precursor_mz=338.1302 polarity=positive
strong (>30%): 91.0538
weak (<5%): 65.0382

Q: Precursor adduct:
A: [M+H]+
Q: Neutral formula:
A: C19H16FN3O2
Q: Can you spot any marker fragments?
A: 91.0538 = benzyl/tropylium
Q: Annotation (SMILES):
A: CN(C(=O)c1ccc(=O)n(Cc2ccccc2)n1)c1ccc(F)cc1
Q: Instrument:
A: Orbitrap ID-X
Q: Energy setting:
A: NCE 60%
